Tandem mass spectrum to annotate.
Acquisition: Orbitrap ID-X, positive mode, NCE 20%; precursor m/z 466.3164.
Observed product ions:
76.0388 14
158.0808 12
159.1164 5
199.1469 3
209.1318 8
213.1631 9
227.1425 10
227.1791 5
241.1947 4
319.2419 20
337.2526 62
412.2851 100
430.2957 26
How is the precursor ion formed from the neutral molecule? [M+H]+. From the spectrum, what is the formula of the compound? C26H43NO6. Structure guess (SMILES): CC(CCC(=O)NCC(=O)O)C1CCC2C3C(O)CC4CC(O)CCC4(C)C3CC(O)C12C. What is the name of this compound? Glycocholic acid. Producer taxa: Homo sapiens.
